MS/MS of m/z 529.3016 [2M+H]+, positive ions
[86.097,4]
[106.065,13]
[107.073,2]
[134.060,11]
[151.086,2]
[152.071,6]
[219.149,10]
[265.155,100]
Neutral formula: C14H20N2O3
Do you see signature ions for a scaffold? 86.097 = leucine/isoleucine immonium
What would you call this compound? (2S,3S)-3-methyl-2-[2-(pyridin-3-yl)propanamido]pentanoic acid
Translate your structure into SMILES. c1ccc(C(C)C(=O)NC(C(=O)O)C(C)CC)cn1
MS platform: Bruker timsTOF Pro 2
Energy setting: 20/40/60 eV combined
Collision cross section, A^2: 227.2
